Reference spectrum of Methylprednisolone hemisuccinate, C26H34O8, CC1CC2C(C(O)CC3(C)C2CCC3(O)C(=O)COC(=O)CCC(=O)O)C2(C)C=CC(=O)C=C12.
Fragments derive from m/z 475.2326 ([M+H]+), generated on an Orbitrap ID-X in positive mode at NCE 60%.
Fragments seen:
101.023 (66), 121.064 (48), 135.080 (100), 159.080 (40), 161.096 (76), 185.096 (57), 211.111 (39)
